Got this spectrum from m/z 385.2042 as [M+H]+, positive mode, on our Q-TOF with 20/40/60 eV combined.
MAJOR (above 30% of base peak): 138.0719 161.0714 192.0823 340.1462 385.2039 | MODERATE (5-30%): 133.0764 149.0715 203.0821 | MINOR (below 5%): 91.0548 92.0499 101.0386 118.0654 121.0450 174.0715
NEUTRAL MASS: 384.1962
PRECURSOR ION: C21H26FN4O2+
FRAGMENTS: 340.1462 C19H19FN3O2+; 161.0714 C9H9N2O+; 138.0719 C8H9FN+
NEUTRAL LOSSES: C2H7N (dimethylamine or ethylamine) to 340.1462
FORMULA: C21H25FN4O2
RDBE: 11
GROUPS: amide; tertiary amine; benzene ring; imidazole; aryl fluoride
SMILES: CN(C)C(CNC(=O)CCn1c(=O)n(C)c2ccccc21)c1cccc(F)c1
